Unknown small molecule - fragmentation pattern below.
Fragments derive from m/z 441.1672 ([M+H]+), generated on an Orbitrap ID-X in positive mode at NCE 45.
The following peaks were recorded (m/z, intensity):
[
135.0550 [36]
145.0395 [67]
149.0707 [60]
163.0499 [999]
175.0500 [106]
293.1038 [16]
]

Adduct [M+H]+ -> M = 441.1672 - 1.0073 = 440.1599 Da
114 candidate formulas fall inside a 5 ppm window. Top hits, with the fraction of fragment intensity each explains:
C24H20N6O3 +0.5 ppm, 100%
C20H25FN2O8 +1.0 ppm, 100%
C24H28N2O2S2 +1.6 ppm, 100%
C18H26Cl2N8O -1.7 ppm, 100%
Equal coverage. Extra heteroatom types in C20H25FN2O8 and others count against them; C24H20N6O3 stands (+0.5 ppm, RDBE 18).
So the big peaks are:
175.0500 C9H7N2O2+, loss of C15H14N4O
163.0499 C8H7N2O2+, loss of C16H14N4O
149.0707 C8H9N2O+, loss of C16H12N4O2
145.0395 C8H5N2O+, loss of C16H16N4O2
135.0550 C7H7N2O+, loss of C17H14N4O2
Fragment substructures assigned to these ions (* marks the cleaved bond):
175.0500 *C(=O)c1cnc2cc(OC)ccn12
163.0499 *Oc1ccn2c(C(*)=O)cnc2c1
149.0707 *c1cnc2cc(OC)ccn12
145.0395 *C(=O)c1cc2ccccn2n1
Verdict: COc1ccn2c(C(=O)Nc3ccc(NC(=O)c4cc5ccccn5n4)cc3C)cnc2c1 (formula C24H20N6O3).
